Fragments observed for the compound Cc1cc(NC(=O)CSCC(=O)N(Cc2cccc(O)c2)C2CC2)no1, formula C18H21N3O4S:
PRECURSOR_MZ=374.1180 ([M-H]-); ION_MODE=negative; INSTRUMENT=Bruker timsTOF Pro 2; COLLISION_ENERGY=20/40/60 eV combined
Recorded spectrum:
Tall (over 30%): 97.042, 159.033, 200.072, 234.060
Medium (5 to 30%): 96.033, 126.002, 131.038, 139.052, 160.077, 169.008, 211.018, 214.086, 276.070, 374.120
Short (up to 5%): 144.045, 147.045, 242.082
Collision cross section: 179.7
